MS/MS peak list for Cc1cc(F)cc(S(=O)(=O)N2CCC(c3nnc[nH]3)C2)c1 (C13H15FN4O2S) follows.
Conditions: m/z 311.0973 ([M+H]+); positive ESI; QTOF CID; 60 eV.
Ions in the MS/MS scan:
Dominant (>30%)	96.0565 109.0457 [C7H6F+] 110.0602
Intermediate (5-30%)	68.0504 [C4H6N+] 83.0297 83.0482 137.0829
Minor (<5%)	108.0563
Ion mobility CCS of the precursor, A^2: 171.4
